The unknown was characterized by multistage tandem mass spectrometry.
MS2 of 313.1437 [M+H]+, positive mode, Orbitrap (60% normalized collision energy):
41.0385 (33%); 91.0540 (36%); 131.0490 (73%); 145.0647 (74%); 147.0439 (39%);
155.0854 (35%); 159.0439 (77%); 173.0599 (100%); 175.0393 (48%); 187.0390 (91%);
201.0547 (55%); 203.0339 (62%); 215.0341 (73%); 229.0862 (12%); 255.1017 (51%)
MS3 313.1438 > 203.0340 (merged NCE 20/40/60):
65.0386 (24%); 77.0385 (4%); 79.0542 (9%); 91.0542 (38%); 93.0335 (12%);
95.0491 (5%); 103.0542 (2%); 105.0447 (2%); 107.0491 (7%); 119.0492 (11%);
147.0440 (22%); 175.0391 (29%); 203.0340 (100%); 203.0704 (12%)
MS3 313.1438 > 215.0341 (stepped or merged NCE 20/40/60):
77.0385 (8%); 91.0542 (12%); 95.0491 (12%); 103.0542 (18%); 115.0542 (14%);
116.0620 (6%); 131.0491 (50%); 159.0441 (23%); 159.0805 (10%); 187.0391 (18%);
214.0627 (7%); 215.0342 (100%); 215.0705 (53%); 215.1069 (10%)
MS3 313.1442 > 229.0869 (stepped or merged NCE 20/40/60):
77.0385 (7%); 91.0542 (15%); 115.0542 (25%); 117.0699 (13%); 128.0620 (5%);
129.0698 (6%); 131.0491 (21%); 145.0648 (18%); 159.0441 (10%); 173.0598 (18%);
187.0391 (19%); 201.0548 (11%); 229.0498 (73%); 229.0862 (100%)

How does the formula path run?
C19H21O4+ -(C8H14)-> C11H7O4+
C19H21O4+ -(C7H14)-> C12H7O4+
C19H21O4+ -(C5H8O)-> C14H13O3+
Q: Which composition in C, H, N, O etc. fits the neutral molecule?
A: C19H20O4
Q: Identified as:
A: nor-Dentatin
Q: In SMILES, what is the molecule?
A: C=CC(C)(C)c1c2c(c(O)c3ccc(=O)oc13)C=CC(C)(C)O2
